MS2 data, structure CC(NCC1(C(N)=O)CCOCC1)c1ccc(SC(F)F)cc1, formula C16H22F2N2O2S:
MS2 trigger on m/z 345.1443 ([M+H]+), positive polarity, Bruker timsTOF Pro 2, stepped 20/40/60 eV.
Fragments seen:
m/z	187.039	137.042	136.034	135.027	142.087	159.113	104.062	345.145
Height	100.0	31.0	19.7	13.9	11.9	11.0	9.8	8.8
annotation	C9H9F2S+	C8H9S+	C8H8S+	C8H7S+	C7H12NO2+	C7H15N2O2+	C8H8+	C16H23F2N2O2S+
